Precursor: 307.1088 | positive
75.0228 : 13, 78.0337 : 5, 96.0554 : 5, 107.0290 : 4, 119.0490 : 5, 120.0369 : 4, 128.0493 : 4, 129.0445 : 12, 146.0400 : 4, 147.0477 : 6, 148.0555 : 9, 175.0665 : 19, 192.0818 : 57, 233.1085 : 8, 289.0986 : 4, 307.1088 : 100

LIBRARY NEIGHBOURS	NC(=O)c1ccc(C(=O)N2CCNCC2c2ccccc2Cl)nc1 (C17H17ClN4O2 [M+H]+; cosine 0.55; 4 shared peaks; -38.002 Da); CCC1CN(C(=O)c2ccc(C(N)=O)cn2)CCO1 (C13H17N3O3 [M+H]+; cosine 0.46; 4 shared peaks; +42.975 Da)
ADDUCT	[M+H]+
CANDIDATE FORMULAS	C15H15FN2O4 (-0.2 ppm), C8H21ClFN4O3P (-2.8 ppm), C9H16FN6O3P (+3.2 ppm), C10H15F5N2O3 (+4.1 ppm); 26 CHNOPSFCl formulas within 5 ppm
FORMULA	C15H15FN2O4
SMILES	O=c1c(C(=O)O)cn(C)c2cc(N3CCOCC3)c(F)cc12
INSTRUMENT	Orbitrap ID-X, MSn scans merged into one pseudo-MS2
COLLISION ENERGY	stepped or merged NCE 20/40/60/75
